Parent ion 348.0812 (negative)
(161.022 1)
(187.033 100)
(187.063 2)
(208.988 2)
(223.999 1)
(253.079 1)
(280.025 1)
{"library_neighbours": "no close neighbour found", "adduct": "[M-H]-", "candidate_formulas": "C19H15N3O2S (-0.1 ppm), C11H19N5O4S2 (+1.8 ppm), C14H18F3N3S2 (-2.7 ppm), C14H10F3N7O (-4.1 ppm), C10H16ClN7O5 (-4.8 ppm); 51 CHNOPSFCl formulas within 5 ppm", "formula": "C19H15N3O2S", "precursor_ion": "C19H14N3O2S-", "rdbe": "14", "smiles": "Cc1cccc2sc(N(Cc3ccccc3)C(=O)c3ccno3)nc12", "instrument": "Orbitrap ID-X", "collision_energy": "NCE 45%"}
